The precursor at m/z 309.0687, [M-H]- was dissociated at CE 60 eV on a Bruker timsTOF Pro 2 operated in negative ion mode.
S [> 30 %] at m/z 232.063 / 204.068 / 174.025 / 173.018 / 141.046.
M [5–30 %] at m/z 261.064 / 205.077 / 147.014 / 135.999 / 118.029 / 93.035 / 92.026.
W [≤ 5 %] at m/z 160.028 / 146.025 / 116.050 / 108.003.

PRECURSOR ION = C17H13N2O2S-
FRAGMENTS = 174.025 C9H6N2S-, 173.018 C9H5N2S-, 118.029 C7H4NO-, 93.035 C6H5O-, 92.026 C6H4O-
FORMULA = C17H14N2O2S
SMILES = COc1cccc(C(=O)Nc2scnc2-c2ccccc2)c1
